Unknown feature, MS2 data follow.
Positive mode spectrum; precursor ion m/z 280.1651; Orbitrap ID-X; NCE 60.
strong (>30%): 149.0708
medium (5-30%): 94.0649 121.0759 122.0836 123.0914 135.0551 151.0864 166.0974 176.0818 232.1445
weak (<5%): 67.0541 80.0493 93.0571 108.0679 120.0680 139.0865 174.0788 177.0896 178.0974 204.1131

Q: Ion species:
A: [M+H]+
Q: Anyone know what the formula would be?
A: C14H21N3O3
Q: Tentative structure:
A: CN(C)c1ccc(C(=O)NCC2(O)CCOCC2)cn1
